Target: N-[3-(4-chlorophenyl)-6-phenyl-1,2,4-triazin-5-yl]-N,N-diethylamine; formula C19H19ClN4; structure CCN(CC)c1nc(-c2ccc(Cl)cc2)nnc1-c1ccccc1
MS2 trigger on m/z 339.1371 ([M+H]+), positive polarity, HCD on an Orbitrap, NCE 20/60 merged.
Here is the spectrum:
#ProductMz  rel. int. [%]  label
43.029  7
71.060  8
99.091  5
104.049  9
138.010  17
256.063  12
311.106  6  C17H16ClN4+
339.137  100  C19H20ClN4+
